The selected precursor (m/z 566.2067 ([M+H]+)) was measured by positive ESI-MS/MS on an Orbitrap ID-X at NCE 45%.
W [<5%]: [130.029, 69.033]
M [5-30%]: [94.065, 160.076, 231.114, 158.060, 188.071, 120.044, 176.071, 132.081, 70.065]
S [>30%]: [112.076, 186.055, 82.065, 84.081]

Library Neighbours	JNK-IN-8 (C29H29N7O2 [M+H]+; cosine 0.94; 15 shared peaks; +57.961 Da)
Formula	C31H28ClN7O2
Groups	amide, tertiary amine, aniline nitrogen, benzene ring, indole, pyrimidine, aryl chloride
Smiles	CN(C)CC=CC(=O)Nc1cccc(C(=O)Nc2cccc(Nc3ncc(Cl)c(-c4c[nH]c5ccccc45)n3)c2)c1
Name	THZ2
